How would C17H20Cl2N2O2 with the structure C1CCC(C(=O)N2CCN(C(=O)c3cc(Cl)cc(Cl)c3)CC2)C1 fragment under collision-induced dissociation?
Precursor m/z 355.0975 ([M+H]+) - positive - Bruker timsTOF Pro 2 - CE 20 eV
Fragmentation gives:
69.070, 167 = C5H9+;
97.065, 172 = C6H9O+;
259.041, 1000 = C11H13Cl2N2O+;
355.098, 103 = C17H21Cl2N2O2+
